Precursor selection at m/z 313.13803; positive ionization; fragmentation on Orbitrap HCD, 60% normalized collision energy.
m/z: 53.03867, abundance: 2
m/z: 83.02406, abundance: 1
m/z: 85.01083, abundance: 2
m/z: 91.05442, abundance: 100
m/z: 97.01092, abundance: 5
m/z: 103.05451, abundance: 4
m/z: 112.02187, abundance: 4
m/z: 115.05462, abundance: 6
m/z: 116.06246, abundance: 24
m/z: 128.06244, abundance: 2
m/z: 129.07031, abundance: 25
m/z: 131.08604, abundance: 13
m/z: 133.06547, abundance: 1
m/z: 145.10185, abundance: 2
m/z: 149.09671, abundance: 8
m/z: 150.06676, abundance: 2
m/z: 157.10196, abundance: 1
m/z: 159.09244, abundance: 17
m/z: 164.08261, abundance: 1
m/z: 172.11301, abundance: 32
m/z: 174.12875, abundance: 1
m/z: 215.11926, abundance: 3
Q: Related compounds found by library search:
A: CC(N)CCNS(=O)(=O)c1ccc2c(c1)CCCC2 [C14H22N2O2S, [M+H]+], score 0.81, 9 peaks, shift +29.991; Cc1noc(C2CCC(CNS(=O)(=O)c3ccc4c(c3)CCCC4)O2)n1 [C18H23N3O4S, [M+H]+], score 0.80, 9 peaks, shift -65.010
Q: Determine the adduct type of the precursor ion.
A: [M+H]+
Q: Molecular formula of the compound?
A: C18H20N2OS
Q: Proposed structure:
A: CC(=NNC(=O)Cc1cccs1)c1ccc2c(c1)CCCC2
